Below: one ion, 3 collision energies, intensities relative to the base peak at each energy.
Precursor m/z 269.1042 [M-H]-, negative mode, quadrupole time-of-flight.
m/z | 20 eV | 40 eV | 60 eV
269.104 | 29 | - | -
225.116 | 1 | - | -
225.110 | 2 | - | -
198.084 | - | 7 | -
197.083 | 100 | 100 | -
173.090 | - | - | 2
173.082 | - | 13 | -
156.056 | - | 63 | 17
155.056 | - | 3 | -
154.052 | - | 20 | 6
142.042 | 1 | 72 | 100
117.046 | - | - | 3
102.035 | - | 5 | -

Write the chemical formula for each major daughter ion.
197.083 C11H9N4-
Suggest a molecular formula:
C14H14N4O2
Name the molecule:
4-{2-methyl-[1,2,4]triazolo[1,5-c]quinazolin-5-yl}butanoic acid
Proposed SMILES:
C(CCc1nc2ccccc2c2nc(C)nn12)C(=O)O
